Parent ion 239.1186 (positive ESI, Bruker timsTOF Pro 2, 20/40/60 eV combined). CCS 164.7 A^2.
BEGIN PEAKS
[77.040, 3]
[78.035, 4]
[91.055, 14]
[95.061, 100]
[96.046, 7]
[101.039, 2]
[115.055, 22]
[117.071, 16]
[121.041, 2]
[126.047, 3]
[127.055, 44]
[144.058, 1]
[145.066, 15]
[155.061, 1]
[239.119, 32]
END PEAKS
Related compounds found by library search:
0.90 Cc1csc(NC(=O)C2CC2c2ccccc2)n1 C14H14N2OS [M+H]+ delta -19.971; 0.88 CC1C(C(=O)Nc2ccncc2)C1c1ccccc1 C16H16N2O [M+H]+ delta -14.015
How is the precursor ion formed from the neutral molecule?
[M+H]+
Chemical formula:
C15H14N2O
Interpreted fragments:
145.066 C10H9O+, 127.055 C10H7+, 126.047 C10H6+, 117.071 C9H9+, 115.055 C9H7+, 95.061 C5H7N2+, 91.055 C7H7+, 78.035 C5H4N+
What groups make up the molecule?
amide; benzene ring; pyridine
Assigned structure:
O=C(Nc1ccncc1)C1CC1c1ccccc1
Record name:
(1R,2R)-2-phenyl-N-(pyridin-4-yl)cyclopropane-1-carboxamide
